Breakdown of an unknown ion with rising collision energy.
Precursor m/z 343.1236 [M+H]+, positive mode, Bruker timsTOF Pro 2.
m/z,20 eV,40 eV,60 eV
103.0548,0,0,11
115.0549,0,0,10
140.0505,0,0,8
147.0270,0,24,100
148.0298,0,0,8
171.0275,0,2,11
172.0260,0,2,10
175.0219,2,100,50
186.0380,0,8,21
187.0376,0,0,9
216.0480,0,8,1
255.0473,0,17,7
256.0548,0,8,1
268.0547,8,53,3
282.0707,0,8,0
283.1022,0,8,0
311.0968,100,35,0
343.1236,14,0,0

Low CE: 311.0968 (C16H15N4OS+) most intense. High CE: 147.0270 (C9H7S+) most intense.
- Which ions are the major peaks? 311.0968 C16H15N4OS+, 268.0547 C14H10N3OS+, 186.0380 C11H8NS+, 175.0219 C10H7OS+, 147.0270 C9H7S+
- What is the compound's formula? C17H18N4O2S
- Best-matching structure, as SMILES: COCc1c(C(=O)N2CCn3c(C)nnc3C2)sc2ccccc12
- Chemical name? 7-[3-(methoxymethyl)-1-benzothiophene-2-carbonyl]-3-methyl-5H,6H,7H,8H-[1,2,4]triazolo[4,3-a]pyrazine
